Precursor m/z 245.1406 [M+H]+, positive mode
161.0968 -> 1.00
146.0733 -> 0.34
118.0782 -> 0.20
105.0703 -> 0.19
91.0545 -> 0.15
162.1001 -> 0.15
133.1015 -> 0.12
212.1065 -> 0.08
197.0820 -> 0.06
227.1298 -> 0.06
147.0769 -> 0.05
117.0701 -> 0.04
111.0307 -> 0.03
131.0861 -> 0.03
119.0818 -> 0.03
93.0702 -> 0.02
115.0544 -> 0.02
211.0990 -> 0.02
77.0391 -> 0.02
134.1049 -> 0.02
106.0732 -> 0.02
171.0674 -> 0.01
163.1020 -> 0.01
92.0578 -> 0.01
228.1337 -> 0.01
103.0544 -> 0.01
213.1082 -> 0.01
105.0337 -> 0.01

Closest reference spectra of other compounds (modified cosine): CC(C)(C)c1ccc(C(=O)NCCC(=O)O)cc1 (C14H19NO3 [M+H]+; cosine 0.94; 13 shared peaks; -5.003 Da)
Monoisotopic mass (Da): 244.1324
Formulas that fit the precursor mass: C5H18ClFN8 (+2.6 ppm), C11H21N2O2P (-3.0 ppm), C13H16N4O (+3.7 ppm), C12H21ClN2O (-3.8 ppm), C13H24S2 (+5.7 ppm); 9 CHNOPSFCl formulas within 10 ppm
Formula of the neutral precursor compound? C13H16N4O
Annotated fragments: 212.1065 C12H12N4+; 197.0820 C11H9N4+; 161.0968 C11H13O+; 133.1015 C10H13+; 118.0782 C9H10+
SMILES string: CC(C)(C)c1ccc(C(=O)Nc2nnc[nH]2)cc1
Instrument: Bruker timsTOF Pro 2
Energy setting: 40 eV
Collision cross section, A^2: 164.1
